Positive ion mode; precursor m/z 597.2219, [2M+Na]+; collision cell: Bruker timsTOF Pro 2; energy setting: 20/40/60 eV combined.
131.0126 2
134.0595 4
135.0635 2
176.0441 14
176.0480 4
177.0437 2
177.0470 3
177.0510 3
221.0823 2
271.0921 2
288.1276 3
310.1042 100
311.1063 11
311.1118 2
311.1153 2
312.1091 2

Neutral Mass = 287.1158
Formula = C16H17NO4
Smiles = O=C(N)c1ccc(COc2ccccc2OCCO)cc1
